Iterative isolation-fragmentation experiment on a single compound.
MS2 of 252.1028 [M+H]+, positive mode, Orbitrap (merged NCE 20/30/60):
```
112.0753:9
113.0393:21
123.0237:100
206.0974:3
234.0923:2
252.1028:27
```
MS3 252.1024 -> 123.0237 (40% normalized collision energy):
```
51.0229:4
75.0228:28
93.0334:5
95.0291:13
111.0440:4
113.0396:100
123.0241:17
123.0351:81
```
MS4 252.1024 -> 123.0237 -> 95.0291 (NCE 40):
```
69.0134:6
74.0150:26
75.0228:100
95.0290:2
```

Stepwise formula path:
C13H15FNO3+ -(C6H11NO2)-> C7H4FO+ -(CO)-> C6H4F+
Q: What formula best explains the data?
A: C13H14FNO3
Q: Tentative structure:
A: O=C(O)C1CCN(C(=O)c2ccc(F)cc2)CC1
